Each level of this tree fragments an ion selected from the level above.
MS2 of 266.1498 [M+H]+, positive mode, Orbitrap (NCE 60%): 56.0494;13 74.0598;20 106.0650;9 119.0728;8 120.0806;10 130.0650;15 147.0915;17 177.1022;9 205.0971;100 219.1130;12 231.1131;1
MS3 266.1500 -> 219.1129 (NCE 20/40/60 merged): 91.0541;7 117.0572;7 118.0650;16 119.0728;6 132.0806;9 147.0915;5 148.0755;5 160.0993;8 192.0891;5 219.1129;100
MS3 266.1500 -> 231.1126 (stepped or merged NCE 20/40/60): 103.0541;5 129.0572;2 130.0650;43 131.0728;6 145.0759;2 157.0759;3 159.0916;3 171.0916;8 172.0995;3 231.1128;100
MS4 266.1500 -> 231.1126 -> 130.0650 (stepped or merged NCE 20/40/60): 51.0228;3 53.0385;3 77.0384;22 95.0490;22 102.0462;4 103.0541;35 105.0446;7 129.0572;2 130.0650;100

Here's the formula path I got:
C13H20N3O3+ -(CH5NO)-> C12H15N2O2+
C13H20N3O3+ -(H5NO)-> C13H15N2O2+ -(C4H7NO2)-> C9H8N+
1. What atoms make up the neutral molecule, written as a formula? C13H19N3O3
2. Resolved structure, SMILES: N1(c2ccc(NCC(O)CN)cc2)CCOCC1=O
